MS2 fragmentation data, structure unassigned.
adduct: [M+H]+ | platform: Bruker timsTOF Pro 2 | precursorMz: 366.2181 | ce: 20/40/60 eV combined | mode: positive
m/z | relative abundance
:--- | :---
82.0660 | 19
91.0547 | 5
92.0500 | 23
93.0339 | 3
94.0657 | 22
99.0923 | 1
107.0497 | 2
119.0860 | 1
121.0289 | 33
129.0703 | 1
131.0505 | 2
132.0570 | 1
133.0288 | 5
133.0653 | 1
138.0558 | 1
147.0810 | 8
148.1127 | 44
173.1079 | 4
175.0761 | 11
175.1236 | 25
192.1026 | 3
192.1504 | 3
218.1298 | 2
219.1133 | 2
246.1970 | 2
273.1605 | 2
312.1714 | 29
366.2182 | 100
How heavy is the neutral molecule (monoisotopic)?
365.2103
Looking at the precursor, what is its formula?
C22H28N3O2+
Can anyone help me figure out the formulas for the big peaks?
312.1714 C18H22N3O2+, 175.1236 C11H15N2+, 175.0761 C11H11O2+, 148.1127 C10H14N+, 121.0289 C7H5O2+, 94.0657 C6H8N+, 92.0500 C6H6N+, 82.0660 C5H8N+
Assignment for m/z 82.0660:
C5H8N+
Determine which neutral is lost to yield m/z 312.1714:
C4H6
Which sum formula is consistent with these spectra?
C22H27N3O2
In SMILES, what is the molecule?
O=C(NC1CCN(Cc2cccnc2)CC1)c1ccccc1OCC1CC1
